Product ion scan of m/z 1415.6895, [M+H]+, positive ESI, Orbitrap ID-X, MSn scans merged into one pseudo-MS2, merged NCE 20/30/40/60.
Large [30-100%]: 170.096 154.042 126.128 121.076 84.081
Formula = C72H95ClN14O14
Rdbe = 32
Class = Carboxylic acids and derivatives / Amino acids, peptides, and analogues
Smiles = N1(C(=O)C(CCCCNC(C)C)NC(=O)C(CC(C)C)NC(=O)C(CC(N)=O)NC(=O)C(Cc2ccc(O)cc2)N(C)C(=O)C(CO)NC(=O)C(Cc2cccnc2)NC(=O)C(Cc2ccc(Cl)cc2)NC(=O)C(Cc2ccc3ccccc3c2)NC(C)=O)CCCC1C(=O)NC(C)C(N)=O
Name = Abarelix
